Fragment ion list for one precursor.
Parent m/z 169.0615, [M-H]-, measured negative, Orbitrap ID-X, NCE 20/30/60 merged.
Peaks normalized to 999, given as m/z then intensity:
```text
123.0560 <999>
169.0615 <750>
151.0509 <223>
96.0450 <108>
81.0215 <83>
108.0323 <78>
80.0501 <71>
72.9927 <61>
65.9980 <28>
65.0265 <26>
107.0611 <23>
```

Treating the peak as [M-H]- leaves a neutral of 169.0615 + 1.0073 = 170.0688 Da.
At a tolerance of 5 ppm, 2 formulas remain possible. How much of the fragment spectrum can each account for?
C5H12F2N2S -0.9 ppm, 4%
C7H10N2O3 -2.2 ppm, 98%
In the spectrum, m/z 123.0560 is attributed to C6H7N2O- from C7H10N2O3, which C5H12F2N2S cannot reproduce.
Fragment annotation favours C7H10N2O3, with a -2.2 ppm error and RDBE of 4.
How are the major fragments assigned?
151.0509 C7H7N2O2-, loss of water (H2O)
123.0560 C6H7N2O-, loss of formic acid (or H2O + CO) (CH2O2)
108.0323 C5H4N2O-, loss of C2H5O2
96.0450 C5H6NO-, loss of C2H3NO2
80.0501 C5H6N-, loss of C2H3NO3
72.9927 C2HO3-, loss of C5H8N2
Interpreted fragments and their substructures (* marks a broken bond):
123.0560 *C(O)Cc1cnn(C)c1
108.0323 *C(O)Cc1cnn(*)c1
72.9927 *C(O)C(=O)O
Identified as 2-hydroxy-3-(1-methyl-1H-pyrazol-4-yl)propanoic acid (C7H10N2O3); SMILES: Cn1cc(CC(O)C(=O)O)cn1
Why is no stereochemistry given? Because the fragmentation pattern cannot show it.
